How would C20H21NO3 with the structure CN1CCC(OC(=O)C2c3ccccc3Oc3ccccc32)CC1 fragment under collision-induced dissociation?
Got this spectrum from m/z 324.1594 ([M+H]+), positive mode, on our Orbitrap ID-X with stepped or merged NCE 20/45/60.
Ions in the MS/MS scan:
	44.0493,0.31 C2H6N+
	55.0540,0.03 C4H7+
	70.0648,0.06 C4H8N+
	98.0961,0.53 C6H12N+
	116.1067,0.05 C6H14NO+
	181.0647,0.27 C13H9O+
	324.1590,1.00 C20H22NO3+
